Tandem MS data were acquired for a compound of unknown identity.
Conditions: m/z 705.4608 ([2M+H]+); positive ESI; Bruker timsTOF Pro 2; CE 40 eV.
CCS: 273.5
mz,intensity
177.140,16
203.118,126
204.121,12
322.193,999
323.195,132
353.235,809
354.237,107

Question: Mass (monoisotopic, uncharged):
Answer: 352.2263
Question: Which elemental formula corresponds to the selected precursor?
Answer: C42H57N8O2+
Question: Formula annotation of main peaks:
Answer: 353.235 C21H29N4O+; 322.193 C20H24N3O+; 203.118 C12H15N2O+
Question: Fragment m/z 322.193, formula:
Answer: C20H24N3O+
Question: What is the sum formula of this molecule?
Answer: C21H28N4O
Question: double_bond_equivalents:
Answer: 10
Question: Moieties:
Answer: amide, secondary amine, benzene ring, pyridine, piperidine
Question: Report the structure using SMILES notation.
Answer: c1cc(N2CCC(C)CC2)ncc1C(=O)NCc1ccc(CNC)cc1
